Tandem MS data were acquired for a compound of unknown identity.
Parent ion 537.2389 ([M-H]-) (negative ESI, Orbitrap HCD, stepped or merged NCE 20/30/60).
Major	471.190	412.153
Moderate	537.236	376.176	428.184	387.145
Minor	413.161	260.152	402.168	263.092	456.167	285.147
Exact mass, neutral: 538.2459. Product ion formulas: 471.190 C23H28ClN6O3-, 428.184 C22H27ClN5O2-, 412.153 C21H23ClN5O2-. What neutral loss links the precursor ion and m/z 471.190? C5H6. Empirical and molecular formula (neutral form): C28H35ClN6O3. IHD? 14. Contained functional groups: amide, methoxy, tertiary amine, aniline nitrogen, benzene ring, morpholine, pyrimidine. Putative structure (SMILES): COc1c(Nc2ncc(Cl)c(NC3C4C=CC(C4)C3C(N)=O)n2)ccc2c1CCC(N1CCOCC1)CC2.
